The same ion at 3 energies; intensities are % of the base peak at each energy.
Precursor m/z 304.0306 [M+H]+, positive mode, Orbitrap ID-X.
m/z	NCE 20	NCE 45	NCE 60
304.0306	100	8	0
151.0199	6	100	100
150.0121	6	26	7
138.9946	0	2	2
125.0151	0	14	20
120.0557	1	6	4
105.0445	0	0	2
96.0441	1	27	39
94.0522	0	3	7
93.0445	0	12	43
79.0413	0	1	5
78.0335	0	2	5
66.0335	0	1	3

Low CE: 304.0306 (C14H11ClN3OS+) most intense. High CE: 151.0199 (C6H5N3S+) most intense.
FRAGMENTS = 151.0199 C6H5N3S+; 150.0121 C6H4N3S+; 125.0151 C7H6Cl+
FORMULA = C14H10ClN3OS
SMILES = O=C(CSc1nnc2ccccn12)c1ccc(Cl)cc1
